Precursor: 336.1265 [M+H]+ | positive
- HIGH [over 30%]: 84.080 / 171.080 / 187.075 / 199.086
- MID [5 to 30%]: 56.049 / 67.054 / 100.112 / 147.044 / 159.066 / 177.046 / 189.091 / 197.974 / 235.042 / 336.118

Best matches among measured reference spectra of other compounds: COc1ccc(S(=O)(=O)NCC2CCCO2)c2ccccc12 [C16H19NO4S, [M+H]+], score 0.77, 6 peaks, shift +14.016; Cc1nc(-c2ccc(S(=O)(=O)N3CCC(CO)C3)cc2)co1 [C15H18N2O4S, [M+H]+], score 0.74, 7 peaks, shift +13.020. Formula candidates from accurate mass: C17H21NO4S (+0.3 ppm), C12H19ClF5N3 (+1.4 ppm), C12H24F3NO2S2 (-2.5 ppm), C14H22FNO5S (-3.1 ppm), C10H24ClFN3O4P (+4.5 ppm); 30 CHNOPSFCl formulas within 5 ppm. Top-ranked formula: C17H21NO4S. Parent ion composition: C17H22NO4S+. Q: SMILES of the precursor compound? CCOc1ccc2cc(S(=O)(=O)NCC3CCCO3)ccc2c1. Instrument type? Orbitrap ID-X. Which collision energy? NCE 30.
